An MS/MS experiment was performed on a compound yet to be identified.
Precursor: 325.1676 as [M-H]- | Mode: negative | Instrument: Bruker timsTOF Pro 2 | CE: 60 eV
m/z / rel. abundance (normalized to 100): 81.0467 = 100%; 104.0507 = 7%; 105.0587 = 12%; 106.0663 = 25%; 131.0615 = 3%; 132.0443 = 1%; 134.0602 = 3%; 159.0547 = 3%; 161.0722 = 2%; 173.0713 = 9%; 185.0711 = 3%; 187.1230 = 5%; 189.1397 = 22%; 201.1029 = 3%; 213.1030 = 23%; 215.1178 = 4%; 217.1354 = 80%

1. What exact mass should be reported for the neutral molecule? 326.1743
2. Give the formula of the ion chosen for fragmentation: C18H21N4O2-
3. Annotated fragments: 217.1354 C13H17N2O-, 213.1030 C13H13N2O-, 189.1397 C12H17N2-, 173.0713 C10H9N2O-, 106.0663 C7H8N-, 105.0587 C7H7N-, 104.0507 C7H6N-, 81.0467 C4H5N2-
4. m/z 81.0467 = C4H5N2-
5. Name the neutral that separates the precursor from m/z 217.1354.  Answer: C5H4N2O
6. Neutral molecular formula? C18H22N4O2
7. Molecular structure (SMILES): Cc1ccc(NC(=O)c2cn[nH]c2C)cc1C(=O)N1CCCCC1
8. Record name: 5-methyl-N-[4-methyl-3-(piperidine-1-carbonyl)phenyl]-1H-pyrazole-4-carboxamide
